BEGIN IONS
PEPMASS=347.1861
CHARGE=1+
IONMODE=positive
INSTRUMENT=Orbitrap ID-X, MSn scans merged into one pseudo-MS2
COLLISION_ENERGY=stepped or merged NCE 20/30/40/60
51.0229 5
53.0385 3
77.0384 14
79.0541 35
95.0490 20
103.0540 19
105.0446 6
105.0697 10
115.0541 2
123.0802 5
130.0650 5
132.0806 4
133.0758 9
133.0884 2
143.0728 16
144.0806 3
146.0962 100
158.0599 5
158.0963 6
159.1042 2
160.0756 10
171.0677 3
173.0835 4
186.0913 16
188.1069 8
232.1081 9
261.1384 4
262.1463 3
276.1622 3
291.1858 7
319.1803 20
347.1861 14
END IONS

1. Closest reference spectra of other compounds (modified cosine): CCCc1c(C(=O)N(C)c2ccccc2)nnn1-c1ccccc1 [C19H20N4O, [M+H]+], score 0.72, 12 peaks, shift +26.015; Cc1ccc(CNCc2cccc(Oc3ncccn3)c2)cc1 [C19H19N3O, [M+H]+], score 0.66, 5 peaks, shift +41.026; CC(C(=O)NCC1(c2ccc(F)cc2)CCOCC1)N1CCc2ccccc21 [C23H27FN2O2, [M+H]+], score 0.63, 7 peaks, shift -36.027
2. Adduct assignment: [M+H]+
3. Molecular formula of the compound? C21H22N4O
4. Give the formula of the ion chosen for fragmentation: C21H23N4O+
5. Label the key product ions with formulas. 143.0728 C10H9N+; 103.0540 C8H7+; 79.0541 C6H7+
6. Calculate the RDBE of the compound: 13
7. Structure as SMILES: Cc1c(C(=O)N2CCCc3ccccc32)nnn1-c1ccc(CC)cc1
